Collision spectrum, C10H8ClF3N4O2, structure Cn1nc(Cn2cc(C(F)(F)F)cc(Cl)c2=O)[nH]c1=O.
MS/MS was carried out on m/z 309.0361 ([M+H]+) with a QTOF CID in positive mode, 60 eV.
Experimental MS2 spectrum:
strong (>30%): 69.045 112.051 [C4H6N3O+]
medium (5-30%): 179.982 [C6H2ClF3N+] 197.995 [C6H4ClF3NO+]
weak (<5%): 159.976 [C6HClF2N+]
Ion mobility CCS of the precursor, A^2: 164.3
